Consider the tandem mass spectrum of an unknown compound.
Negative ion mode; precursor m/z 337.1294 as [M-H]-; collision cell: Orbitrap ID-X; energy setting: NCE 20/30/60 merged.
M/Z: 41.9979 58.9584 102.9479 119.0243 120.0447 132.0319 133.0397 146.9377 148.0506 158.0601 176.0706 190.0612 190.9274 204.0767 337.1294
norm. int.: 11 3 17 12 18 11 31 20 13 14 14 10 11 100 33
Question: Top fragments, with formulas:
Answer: 204.0767 C10H10N3O2-, 190.0612 C9H8N3O2-, 148.0506 C7H6N3O-, 133.0397 C7H5N2O-, 132.0319 C7H4N2O-, 120.0447 C7H6NO-, 119.0243 C6H3N2O-, 41.9979 CNO-
Question: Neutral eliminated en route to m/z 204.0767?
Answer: C8H7NO
Question: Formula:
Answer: C18H18N4O3
Question: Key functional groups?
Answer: amide; benzene ring; pyridine
Question: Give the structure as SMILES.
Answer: CCc1nnc(-c2ccc(=O)n(CC(=O)Nc3ccc(C)cc3)c2)o1
Question: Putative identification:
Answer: 2-[5-(5-ETHYL-1,3,4-OXADIAZOL-2-YL)-2-OXO-1,2-DIHYDROPYRIDIN-1-YL]-N-(4-METHYLPHENYL)ACETAMIDE
